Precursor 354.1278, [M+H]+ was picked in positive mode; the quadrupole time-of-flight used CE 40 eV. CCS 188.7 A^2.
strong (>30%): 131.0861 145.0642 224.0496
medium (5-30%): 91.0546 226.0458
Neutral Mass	353.1198
Precursor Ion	C19H20N3O2S+
Fragments	131.0861 C10H11+; 91.0546 C7H7+
Diagnostic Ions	91.0546 = benzyl/tropylium
Formula	C19H19N3O2S
Rdbe	12
Groups	sulfone, benzene ring, pyrimidine
Smiles	CS(=O)(=O)c1ccc2ncnc(NC3CCCc4ccccc43)c2c1
